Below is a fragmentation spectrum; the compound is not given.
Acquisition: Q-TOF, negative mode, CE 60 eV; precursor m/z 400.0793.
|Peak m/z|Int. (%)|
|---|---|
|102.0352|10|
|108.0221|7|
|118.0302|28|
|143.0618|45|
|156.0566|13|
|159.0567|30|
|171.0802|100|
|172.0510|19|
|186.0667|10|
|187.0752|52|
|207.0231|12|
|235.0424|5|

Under [M-H]-, neutral M equals 400.0793 + 1.0073 = 401.0866 Da.
Mass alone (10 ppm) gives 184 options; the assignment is C19H19N3O3S2, error -0.5 ppm, RDBE 12.
Subformula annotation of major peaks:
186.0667 C10H8N3O-, loss of C9H10O2S2
156.0566 C9H6N3-, loss of C10H12O3S2
118.0302 C7H4NO-, loss of C12H14N2O2S2
102.0352 C7H4N-, loss of C12H14N2O3S2
Matched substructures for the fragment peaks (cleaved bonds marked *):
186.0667 *c1ccccc1C(=O)Nc1cnn(*)c1
118.0302 *NC(=O)c1ccccc1*
What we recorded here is 2-{[4-(ethanesulfonyl)phenyl]sulfanyl}-N-(1-methyl-1H-pyrazol-4-yl)benzamide, with formula C19H19N3O3S2 and SMILES Cn1cc(NC(=O)c2ccccc2Sc2ccc(S(=O)(=O)CC)cc2)cn1.
